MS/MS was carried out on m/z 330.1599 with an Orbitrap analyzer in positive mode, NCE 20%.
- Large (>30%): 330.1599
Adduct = [M+H]+
Candidate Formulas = C21H19N3O (-0.6 ppm), C12H25ClFN3O4 (+2.6 ppm), C9H22F2N7O2P (-4.4 ppm); 22 CHNOPSFCl formulas within 5 ppm
Formula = C21H19N3O
Smiles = c1ccc(Nc2nc3ccccc3n2CCOc2ccccc2)cc1
